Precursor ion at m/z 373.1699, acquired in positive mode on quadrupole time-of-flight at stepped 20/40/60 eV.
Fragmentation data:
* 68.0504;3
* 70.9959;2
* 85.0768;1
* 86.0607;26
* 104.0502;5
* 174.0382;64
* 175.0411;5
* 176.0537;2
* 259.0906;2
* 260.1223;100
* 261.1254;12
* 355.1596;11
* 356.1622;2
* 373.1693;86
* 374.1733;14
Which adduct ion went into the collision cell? [M+H]+. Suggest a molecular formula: C19H24N4O2S. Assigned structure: O=C(C1CC(O)CN1)N1CCN(Cc2csc(-c3ccccc3)n2)CC1.
